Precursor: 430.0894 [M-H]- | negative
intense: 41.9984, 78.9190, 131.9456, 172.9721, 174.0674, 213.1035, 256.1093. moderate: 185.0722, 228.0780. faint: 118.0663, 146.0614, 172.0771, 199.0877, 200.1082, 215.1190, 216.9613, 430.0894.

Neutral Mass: 431.0957
Formula: C19H22BrN5O2
Smiles: CC(=NNC(=O)c1c(Br)c(C)nn1C)c1cccc(NC(=O)C2CCC2)c1
Instrument: Orbitrap ID-X
Collision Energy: 45% (normalized)
